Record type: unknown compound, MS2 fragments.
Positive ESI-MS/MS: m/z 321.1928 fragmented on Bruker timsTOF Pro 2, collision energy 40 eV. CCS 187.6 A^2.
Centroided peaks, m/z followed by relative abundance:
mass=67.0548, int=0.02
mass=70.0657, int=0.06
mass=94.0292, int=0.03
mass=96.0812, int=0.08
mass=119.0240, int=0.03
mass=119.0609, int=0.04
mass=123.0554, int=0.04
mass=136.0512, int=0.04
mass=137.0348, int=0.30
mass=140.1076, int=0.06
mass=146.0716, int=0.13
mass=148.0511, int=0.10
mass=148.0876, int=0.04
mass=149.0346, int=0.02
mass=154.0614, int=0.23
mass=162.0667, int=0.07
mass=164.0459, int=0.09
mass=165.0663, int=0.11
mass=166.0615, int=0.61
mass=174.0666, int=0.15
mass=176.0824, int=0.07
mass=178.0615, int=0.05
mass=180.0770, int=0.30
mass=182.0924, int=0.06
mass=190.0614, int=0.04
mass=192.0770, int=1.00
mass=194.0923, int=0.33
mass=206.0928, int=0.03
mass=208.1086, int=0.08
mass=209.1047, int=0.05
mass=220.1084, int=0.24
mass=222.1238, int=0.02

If [M+H]+ is correct, the neutral compound is 321.1928 - 1.0073 = 320.1855 Da.
Accurate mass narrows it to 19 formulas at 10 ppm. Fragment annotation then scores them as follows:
C9H24N10OS 0.0 ppm, 74%
C16H24N4O3 +2.1 ppm, 100%
C14H26F2N4S +2.8 ppm, 59%
C11H25ClN8O +4.8 ppm, 84%
C14H23F3N4O +9.8 ppm, 54%
Most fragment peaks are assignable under C16H24N4O3, so it is kept (+2.1 ppm, RDBE 7).
Observed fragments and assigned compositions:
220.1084 C11H14N3O2+, loss of C5H11NO
194.0923 C9H12N3O2+, loss of C7H13NO
192.0770 C9H10N3O2+, loss of C7H15NO
180.0770 C8H10N3O2+, loss of C8H15NO
174.0666 C9H8N3O+, loss of C7H17NO2
166.0615 C7H8N3O2+, loss of C9H17NO
137.0348 C6H5N2O2+, loss of C10H20N2O
Fragment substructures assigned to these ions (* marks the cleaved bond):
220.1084 *C1CN(c2ncc(C(=O)OCC)c(C)n2)C1
180.0770 *N(*)c1ncc(C(=O)OCC)c(C)n1
174.0666 *C(=O)c1cnc(N2CC(*)C2)nc1C
137.0348 *OC(=O)c1cnc(*)nc1C
The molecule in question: ethyl 4-methyl-2-{3-[(oxan-4-yl)amino]azetidin-1-yl}pyrimidine-5-carboxylate (C16H24N4O3), SMILES CCOC(=O)c1cnc(N2CC(NC3CCOCC3)C2)nc1C.
